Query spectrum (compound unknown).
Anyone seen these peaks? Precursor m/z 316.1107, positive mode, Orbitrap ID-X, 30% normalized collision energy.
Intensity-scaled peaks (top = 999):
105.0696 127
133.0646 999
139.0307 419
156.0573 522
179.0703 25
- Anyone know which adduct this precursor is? [M+H]+
- Monoisotopic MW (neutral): 315.1026
- Which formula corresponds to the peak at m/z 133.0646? C9H9O+
- what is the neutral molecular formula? C18H18ClNO2
- Substructures: amide; benzene ring; aryl chloride
- Suggested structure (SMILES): O=C(NCCc1cccc(Cl)c1)C1COc2ccccc2C1
